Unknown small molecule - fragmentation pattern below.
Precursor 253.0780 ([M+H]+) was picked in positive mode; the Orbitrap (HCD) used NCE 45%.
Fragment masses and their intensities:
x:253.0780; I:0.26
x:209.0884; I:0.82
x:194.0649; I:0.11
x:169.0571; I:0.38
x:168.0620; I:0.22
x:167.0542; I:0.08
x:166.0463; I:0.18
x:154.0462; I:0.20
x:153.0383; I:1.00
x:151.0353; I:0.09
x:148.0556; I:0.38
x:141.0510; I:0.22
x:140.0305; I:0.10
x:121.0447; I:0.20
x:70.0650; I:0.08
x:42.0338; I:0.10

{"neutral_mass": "252.0710", "precursor_ion": "C12H11F2N2O2+", "neutral_losses": "CO2 (carbon dioxide) to 209.0884", "formula": "C12H10F2N2O2", "rdbe": "8", "smiles": "Cc1nn(-c2ccc(F)cc2F)c(C)c1C(=O)O"}
